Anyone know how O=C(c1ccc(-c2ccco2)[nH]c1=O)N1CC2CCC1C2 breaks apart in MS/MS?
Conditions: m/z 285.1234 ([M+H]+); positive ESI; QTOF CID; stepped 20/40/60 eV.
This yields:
strong (>30%): 188.035 [C10H6NO3+] 285.124 [C16H17N2O3+]
medium (5-30%): 77.038 [C6H5+] 104.050 [C7H6N+] 105.034 [C7H5O+] 132.045 [C8H6NO+] 259.021
weak (<5%): 89.039 98.096 [C6H12N+] 120.008 [C6H2NO2+] 187.050 [C10H7N2O2+]
Ion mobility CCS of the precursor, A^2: 163.4
